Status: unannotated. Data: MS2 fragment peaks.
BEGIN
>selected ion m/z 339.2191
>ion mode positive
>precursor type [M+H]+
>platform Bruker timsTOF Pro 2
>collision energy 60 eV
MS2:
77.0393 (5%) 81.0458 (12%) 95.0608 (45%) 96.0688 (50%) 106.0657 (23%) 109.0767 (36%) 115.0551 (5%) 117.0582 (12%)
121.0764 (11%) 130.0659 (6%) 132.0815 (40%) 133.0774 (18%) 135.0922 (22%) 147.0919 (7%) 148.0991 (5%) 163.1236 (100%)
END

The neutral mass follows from [M+H]+ as 339.2191 - 1.0073 = 338.2118 Da.
Accurate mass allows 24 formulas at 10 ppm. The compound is C20H26N4O (+3.4 ppm, 10 rings plus double bonds).
Interpreting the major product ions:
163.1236 C10H15N2+, loss of C10H12N2O
135.0922 C8H11N2+, loss of C12H16N2O
132.0815 C9H10N+, loss of C11H17N3O
109.0767 C6H9N2+, loss of C14H18N2O
106.0657 C7H8N+, loss of C13H19N3O
96.0688 C5H8N2+, loss of C15H19N2O
95.0608 C5H7N2+, loss of C15H20N2O
Explained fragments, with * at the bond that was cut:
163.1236 *CCC(CC*)Cc1nccn1C
109.0767 *C(*)Cc1nccn1C
106.0657 *Cc1ccccc1N*
96.0688 *Cc1nccn1C
Annotation: Cn1ccnc1CC1CCN(C2CCc3ccccc3NC2=O)CC1, C20H26N4O
